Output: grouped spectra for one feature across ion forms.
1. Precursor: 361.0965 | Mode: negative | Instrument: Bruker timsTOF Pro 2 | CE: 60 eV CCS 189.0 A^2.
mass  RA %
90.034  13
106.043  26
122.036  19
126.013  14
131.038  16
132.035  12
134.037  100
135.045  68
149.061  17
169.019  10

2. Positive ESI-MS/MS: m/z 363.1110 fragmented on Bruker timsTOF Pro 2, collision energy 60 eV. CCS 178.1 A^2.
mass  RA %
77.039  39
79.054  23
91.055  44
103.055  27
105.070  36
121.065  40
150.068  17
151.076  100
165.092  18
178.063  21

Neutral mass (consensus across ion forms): 362.1038 from 361.0965 as [M-H]-, 362.1037 from 363.1110 as [M+H]+
1. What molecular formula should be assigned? C18H19ClN2O4
2. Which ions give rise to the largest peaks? from the [M-H]- precursor, 169.019 C7H6ClN2O-, 149.061 C9H9O2-, 135.045 C8H7O2-, 126.013 C6H5ClN-, 90.034 C6H4N-
3. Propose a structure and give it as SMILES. NC(=O)c1cc(NC(=O)CCc2cc(OC)cc(OC)c2)ccc1Cl
